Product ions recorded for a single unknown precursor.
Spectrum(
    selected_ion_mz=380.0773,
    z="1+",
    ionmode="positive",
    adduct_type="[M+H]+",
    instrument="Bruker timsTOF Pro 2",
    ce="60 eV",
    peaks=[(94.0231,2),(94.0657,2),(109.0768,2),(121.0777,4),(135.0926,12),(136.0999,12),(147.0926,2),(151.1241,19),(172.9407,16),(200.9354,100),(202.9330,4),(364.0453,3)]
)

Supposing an [M+H]+ ion, M works out to 380.0773 - 1.0073 = 379.0700 Da.
The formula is C17H19BrFN3O (+1.2 ppm, RDBE 9).
Main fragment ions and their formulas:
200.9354 C7H3BrFO+, loss of C10H17N3
172.9407 C6H3BrF+, loss of C11H17N3O
136.0999 C8H12N2+, loss of C9H8BrFNO
Substructure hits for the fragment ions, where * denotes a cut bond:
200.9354 *C(=O)c1c(F)cccc1Br
172.9407 *c1c(F)cccc1Br
Structure: CC(C)c1nc2c(n1C)CCN(C(=O)c1c(F)cccc1Br)C2 (C17H19BrFN3O).
